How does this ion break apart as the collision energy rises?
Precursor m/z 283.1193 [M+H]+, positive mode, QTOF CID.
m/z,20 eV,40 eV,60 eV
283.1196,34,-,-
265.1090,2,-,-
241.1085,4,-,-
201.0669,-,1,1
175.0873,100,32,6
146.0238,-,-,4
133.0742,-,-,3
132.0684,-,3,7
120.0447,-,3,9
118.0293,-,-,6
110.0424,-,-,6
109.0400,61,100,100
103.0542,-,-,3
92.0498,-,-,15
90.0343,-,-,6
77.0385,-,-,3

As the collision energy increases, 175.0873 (C10H11N2O+) gives way to 109.0400 (C5H5N2O+) as the dominant ion.
- Molecular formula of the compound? C15H14N4O2
- Translate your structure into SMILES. Cc1cc(C(=O)Nc2cccc(-c3ncc(C)o3)c2)[nH]n1
- Record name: 3-methyl-N-[3-(5-methyl-1,3-oxazol-2-yl)phenyl]-1H-pyrazole-5-carboxamide
